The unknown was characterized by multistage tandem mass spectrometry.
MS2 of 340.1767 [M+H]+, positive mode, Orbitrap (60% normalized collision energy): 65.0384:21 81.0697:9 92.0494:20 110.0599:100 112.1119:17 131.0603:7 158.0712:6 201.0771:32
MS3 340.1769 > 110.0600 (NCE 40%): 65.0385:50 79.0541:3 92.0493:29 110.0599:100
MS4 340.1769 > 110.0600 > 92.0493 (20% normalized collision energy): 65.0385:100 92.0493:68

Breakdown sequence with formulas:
C18H22N5O2+ -(C12H14N4O)-> C6H8NO+ -(H2O)-> C6H6N+
Formula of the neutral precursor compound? C18H21N5O2. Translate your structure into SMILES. CN1C(=O)N(c2ccnn2Cc2ccccn2)C(=O)C12CCCCC2.
